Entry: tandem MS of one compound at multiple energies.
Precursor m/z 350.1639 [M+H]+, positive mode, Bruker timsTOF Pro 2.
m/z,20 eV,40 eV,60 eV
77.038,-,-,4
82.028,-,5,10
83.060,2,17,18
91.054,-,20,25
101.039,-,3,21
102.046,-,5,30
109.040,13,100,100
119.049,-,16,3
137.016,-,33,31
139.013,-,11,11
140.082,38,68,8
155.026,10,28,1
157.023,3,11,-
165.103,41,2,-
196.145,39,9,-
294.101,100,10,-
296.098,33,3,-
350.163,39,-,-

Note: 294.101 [C14H17ClN3O2+] is the top peak at low CE, replaced by 109.040 [C5H5N2O+] once the energy is high.
- Which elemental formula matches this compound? C18H24ClN3O2
- Name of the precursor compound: 1-tert-butyl-N-[1-(4-chlorophenyl)-2-hydroxyethyl]-N,3-dimethyl-1H-pyrazole-4-carboxamide
- Resolved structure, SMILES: Cc1nn(C(C)(C)C)cc1C(=O)N(C)C(CO)c1ccc(Cl)cc1
